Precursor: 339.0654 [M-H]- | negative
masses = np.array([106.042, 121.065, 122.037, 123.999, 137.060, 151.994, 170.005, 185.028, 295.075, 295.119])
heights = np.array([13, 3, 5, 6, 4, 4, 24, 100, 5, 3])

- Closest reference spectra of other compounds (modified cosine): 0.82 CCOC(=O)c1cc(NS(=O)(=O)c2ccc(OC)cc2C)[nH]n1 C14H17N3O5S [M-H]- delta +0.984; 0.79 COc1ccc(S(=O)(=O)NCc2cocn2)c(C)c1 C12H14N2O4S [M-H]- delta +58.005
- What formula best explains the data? C14H16N2O6S
- Ion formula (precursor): C14H15N2O6S-
- MS2 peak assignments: 295.075 C13H15N2O4S-, 185.028 C8H9O3S-, 151.994 C7H4O2S-, 137.060 C8H9O2-, 123.999 C6H4OS-, 122.037 C7H6O2-, 106.042 C7H6O-
- Common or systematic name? 2-{5-[(5-ethyl-1,2-oxazol-4-yl)sulfamoyl]-2-methoxyphenyl}acetic acid
- Structure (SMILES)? CCc1oncc1NS(=O)(=O)c1ccc(OC)c(CC(=O)O)c1
- Which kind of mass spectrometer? Bruker timsTOF Pro 2
- Energy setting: stepped 20/40/60 eV
- Collision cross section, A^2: 186.8
